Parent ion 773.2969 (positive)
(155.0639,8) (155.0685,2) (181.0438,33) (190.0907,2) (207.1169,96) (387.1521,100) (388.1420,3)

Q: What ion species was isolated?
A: [2M+H]+
Q: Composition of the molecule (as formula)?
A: C16H26N4O3S2
Q: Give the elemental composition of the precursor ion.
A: C32H53N8O6S4+
Q: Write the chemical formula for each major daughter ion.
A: 181.0438 C8H9N2OS+, 155.0639 C7H11N2S+
Q: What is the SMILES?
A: CCCS(=O)(=O)N1CCC(NC(=O)Nc2nc3c(s2)CCCC3)CC1
Q: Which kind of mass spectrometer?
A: Bruker timsTOF Pro 2
Q: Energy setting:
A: 40 eV
Q: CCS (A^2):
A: 276.3
